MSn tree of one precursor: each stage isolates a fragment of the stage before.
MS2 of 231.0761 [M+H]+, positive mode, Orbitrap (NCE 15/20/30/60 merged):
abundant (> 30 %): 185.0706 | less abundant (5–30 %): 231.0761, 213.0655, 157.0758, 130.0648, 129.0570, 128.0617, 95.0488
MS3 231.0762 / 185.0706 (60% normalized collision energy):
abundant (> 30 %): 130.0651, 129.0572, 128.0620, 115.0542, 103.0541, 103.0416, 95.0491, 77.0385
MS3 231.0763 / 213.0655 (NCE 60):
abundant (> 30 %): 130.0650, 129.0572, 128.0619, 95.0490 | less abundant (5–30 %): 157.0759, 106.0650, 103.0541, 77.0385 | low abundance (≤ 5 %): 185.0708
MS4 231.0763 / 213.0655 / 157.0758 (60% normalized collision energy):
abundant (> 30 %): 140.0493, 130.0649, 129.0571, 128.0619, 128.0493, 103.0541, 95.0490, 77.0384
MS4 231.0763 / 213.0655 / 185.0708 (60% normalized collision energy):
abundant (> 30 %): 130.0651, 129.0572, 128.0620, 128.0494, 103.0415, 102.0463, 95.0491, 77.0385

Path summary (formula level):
C12H11N2O3+, minus CH2O2 gives C11H9N2O+
C12H11N2O3+, minus H2O gives C12H9N2O2+, minus C2O2 gives C10H9N2+
C12H11N2O3+, minus H2O gives C12H9N2O2+, minus CO gives C11H9N2O+
Anyone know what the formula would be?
C12H10N2O3
2D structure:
O=C(O)Cn1nc(-c2ccccc2)ccc1=O
